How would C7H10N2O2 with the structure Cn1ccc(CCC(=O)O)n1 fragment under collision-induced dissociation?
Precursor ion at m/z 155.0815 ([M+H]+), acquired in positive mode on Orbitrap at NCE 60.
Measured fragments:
No.	peak_mz	Relative	Ion
1	41.0384	0.04	C3H5+
2	42.0337	0.18
3	54.0336	0.05
4	55.0414	0.16
5	56.0492	0.04
6	65.0383	0.02
7	67.0413	0.05
8	68.0491	0.12
9	81.0444	0.03	C4H5N2+
10	82.0648	0.04
11	83.0600	0.05	C4H7N2+
12	95.0600	1.00	C5H7N2+
13	109.0757	0.14	C6H9N2+
